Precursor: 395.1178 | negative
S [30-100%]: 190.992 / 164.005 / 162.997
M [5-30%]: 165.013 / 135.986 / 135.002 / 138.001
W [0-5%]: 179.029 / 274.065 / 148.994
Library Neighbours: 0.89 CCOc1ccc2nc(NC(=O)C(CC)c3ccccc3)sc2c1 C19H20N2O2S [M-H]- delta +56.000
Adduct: [M-H]-
Formula: C20H20N4O3S
Smiles: COc1cccc2sc(NC(=O)C3CCN(C(=O)c4ccccn4)CC3)nc12
Instrument: Bruker timsTOF Pro 2
Collision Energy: 60 eV
Ccs: 203.4
